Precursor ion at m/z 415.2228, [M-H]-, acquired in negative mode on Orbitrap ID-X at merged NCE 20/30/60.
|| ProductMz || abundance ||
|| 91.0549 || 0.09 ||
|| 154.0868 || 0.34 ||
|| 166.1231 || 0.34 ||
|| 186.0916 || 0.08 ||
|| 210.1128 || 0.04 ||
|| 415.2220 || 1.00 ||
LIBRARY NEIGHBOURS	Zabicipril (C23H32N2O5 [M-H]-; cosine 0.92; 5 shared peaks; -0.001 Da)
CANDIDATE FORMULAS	C16H35ClF2N6S (+0.1 ppm), C13H34Cl2N10O (+1.6 ppm), C23H32N2O5 (-2.5 ppm), C16H38ClN4O4P (-4.4 ppm); 42 CHNOPSFCl formulas within 5 ppm
FORMULA	C23H32N2O5
SMILES	CCOC(=O)C(CCc1ccccc1)NC(C)C(=O)N1C(C(=O)O)CC2CCCC21
NAME	Ramipril (Altace)
